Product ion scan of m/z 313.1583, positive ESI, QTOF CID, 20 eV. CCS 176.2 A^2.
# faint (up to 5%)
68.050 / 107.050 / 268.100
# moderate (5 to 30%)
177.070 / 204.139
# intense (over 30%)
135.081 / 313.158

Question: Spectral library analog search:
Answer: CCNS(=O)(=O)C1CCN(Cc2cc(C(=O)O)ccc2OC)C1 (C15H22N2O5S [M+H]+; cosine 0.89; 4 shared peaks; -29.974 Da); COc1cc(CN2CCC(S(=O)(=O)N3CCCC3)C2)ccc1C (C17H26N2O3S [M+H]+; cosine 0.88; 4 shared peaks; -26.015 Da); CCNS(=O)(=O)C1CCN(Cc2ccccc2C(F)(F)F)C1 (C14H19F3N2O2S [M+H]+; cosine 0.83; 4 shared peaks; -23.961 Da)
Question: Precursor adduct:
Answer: [M+H]+
Question: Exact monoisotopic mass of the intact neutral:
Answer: 312.1508
Question: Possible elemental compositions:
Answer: C15H24N2O3S (+0.8 ppm), C14H26ClFO4 (+2.1 ppm), C18H20F4 (+2.9 ppm), C14H29ClO3S (-5.0 ppm), C8H21FN8O2S (+5.8 ppm); 36 CHNOPSFCl formulas within 10 ppm
Question: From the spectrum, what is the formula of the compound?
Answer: C15H24N2O3S
Question: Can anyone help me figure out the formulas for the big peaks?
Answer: 268.100 C13H18NO3S+; 204.139 C13H18NO+; 177.070 C6H13N2O2S+; 135.081 C9H11O+
Question: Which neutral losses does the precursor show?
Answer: C2H7N (dimethylamine or ethylamine) to 268.100
Question: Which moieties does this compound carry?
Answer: tertiary amine, sulfonamide, benzene ring, pyrrolidine
Question: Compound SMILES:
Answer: N(CC)S(=O)(=O)C1CCN(Cc2cccc(OCC)c2)C1
